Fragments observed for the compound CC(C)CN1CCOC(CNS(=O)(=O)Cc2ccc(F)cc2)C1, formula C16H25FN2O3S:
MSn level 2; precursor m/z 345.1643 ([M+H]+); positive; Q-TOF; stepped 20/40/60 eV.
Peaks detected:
#MZ|INTENSITY
345.165|1000
281.203|64
142.123|37
109.046|961
83.030|70
